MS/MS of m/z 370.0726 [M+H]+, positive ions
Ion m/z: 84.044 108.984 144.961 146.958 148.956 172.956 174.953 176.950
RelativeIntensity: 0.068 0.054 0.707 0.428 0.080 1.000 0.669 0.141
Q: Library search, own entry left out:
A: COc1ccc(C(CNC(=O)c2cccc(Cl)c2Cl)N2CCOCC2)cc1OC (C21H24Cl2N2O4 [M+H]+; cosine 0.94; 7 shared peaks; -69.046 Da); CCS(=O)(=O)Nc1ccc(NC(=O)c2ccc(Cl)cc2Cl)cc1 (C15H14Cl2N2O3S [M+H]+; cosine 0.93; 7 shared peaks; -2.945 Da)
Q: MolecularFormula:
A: C16H17Cl2N3O3
Q: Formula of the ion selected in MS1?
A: C16H18Cl2N3O3+
Q: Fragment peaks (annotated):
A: 172.956 C7H3Cl2O+, 144.961 C6H3Cl2+, 108.984 C6H2Cl+, 84.044 C4H6NO+
Q: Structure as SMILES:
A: N1(C(=O)c2cc(Cl)cc(Cl)c2)CCCC1C(=O)NC1CNC(=O)C1
Q: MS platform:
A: Bruker timsTOF Pro 2
Q: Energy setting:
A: 60 eV
Q: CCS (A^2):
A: 190.1
